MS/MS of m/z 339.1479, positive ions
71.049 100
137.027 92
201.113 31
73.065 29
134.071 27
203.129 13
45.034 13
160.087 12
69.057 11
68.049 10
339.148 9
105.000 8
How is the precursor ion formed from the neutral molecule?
[M+H]+
So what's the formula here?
C15H22N4O3S
Calculated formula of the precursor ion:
C15H23N4O3S+
Proposed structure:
COCCCS(=O)(=O)N1CCN(c2nccc(C)c2C#N)CC1
MS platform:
Orbitrap ID-X
Collision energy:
NCE 30
